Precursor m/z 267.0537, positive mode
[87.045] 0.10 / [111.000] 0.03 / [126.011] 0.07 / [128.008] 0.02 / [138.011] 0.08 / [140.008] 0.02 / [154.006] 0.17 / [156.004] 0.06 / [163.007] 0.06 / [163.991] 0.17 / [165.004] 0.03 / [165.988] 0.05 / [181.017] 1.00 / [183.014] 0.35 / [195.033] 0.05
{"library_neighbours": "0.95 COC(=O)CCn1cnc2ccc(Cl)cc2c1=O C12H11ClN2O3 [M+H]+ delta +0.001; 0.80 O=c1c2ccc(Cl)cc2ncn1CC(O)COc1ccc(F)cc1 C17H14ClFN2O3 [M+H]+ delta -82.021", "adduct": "[M+H]+", "candidate_formulas": "C12H11ClN2O3 (+2.3 ppm), C8H4F2N8O (-4.5 ppm), C18H6N2O (-6.0 ppm); 39 CHNOPSFCl formulas within 10 ppm", "formula": "C12H11ClN2O3", "fragments": "181.017 C8H6ClN2O+, 163.991 C8H3ClNO+, 87.045 C4H7O2+", "smiles": "COC(=O)CCn1cnc2cc(Cl)ccc2c1=O", "instrument": "Bruker timsTOF Pro 2", "collision_energy": "40 eV", "ccs": "155.8"}
